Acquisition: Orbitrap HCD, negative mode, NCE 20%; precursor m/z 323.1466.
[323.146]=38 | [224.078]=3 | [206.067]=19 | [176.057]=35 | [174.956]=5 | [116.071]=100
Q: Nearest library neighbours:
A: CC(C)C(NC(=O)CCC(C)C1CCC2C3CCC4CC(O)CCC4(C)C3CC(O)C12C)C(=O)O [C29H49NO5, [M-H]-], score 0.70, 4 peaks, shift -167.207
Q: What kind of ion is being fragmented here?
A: [M-H]-
Q: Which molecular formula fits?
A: C13H20N6O4
Q: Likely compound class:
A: Amino acids, peptides, and analogues
Q: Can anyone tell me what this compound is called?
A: Valacyclovir
Q: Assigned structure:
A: CC(C)C(N)C(=O)OCCOCn1cnc2c(=O)nc(N)[nH]c21
